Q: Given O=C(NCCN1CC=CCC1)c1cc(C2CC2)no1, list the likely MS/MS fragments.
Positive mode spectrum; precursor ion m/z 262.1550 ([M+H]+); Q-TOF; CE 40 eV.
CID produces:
strong (>30%): 72.0448 [C3H6NO+] 108.0452 [C6H6NO+] 179.0821 [C9H11N2O2+]
medium (5-30%): 80.0499 [C5H6N+] 96.0449 [C5H6NO+] 110.0974 [C7H12N+] 136.0402 [C7H6NO2+] 151.0511 [C7H7N2O2+]
weak (<5%): 84.0809 [C5H10N+] 107.0611 [C6H7N2+] 123.0562 [C6H7N2O+]
CCS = 165.2
